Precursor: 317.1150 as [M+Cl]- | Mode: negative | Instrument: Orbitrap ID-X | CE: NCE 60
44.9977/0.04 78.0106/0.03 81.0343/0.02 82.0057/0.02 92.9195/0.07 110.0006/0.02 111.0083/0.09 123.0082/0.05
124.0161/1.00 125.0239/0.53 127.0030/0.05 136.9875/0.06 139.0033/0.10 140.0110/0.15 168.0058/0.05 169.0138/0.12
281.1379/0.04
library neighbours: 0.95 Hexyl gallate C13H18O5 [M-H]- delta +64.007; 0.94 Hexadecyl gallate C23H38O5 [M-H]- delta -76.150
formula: C15H22O5
diagnostic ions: 169.0138 = gallate
smiles: CCCCCCCCOC(=O)c1cc(O)c(O)c(O)c1
name: Octyl gallate
